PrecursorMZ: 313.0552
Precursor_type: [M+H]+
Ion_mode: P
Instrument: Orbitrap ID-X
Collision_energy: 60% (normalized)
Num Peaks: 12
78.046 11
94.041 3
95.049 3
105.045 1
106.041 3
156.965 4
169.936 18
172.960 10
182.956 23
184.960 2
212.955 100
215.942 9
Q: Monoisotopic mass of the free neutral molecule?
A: 312.0473
Q: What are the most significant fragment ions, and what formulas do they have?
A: 212.955 C8H6BrO2+; 172.960 C6H6BrO+; 169.936 C6H3BrO+; 156.965 C6H6Br+; 78.046 C6H6+
Q: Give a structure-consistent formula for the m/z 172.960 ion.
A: C6H6BrO+
Q: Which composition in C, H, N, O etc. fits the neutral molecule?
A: C13H17BrN2O2
Q: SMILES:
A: O=C(c1cc(Br)ccc1OC)N1CCN(C)CC1
Q: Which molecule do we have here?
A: 1-(5-bromo-2-methoxybenzoyl)-4-methylpiperazine
